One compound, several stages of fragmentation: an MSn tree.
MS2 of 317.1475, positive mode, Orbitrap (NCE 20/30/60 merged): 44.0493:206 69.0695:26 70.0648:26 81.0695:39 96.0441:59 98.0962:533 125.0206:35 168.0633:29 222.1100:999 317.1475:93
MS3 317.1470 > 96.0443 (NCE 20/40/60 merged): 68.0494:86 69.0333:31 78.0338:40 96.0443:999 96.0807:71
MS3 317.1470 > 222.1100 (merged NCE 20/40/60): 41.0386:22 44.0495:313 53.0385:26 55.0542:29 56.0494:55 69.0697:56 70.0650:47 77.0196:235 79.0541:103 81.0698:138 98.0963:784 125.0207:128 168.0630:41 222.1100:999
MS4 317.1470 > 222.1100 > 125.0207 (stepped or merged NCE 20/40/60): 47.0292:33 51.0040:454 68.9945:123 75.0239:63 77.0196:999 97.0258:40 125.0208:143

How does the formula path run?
C15H20F3N2O2+ -(C10H14F3NO)-> C5H6NO+
C15H20F3N2O2+ -(C5H5NO)-> C10H15F3NO+ -(C6H11N)-> C4H4F3O+
Adduct	[M+H]+
Formula	C15H19F3N2O2
Smiles	O=C(CCC(F)(F)F)N1CCCC(COc2ccncc2)C1
